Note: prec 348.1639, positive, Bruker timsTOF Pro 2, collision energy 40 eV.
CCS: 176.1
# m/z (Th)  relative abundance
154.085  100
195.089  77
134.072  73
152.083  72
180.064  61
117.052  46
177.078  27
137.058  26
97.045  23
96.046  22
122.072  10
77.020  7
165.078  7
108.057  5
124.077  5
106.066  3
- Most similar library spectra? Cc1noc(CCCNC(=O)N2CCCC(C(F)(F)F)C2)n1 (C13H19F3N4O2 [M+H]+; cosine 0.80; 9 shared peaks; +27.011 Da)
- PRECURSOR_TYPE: [M+H]+
- Proposed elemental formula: C14H20F3N5O2
- Annotated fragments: 195.089 C8H11N4O2+, 180.064 C7H9F3NO+, 154.085 C6H11F3N+, 137.058 C6H8F3+, 117.052 C6H7F2+
- Elucidated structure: O=C(NCc1nnc(C2CCCO2)[nH]1)N1CCCC(C(F)(F)F)C1
- Name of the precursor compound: N-{[5-(oxolan-2-yl)-4H-1,2,4-triazol-3-yl]methyl}-3-(trifluoromethyl)piperidine-1-carboxamide
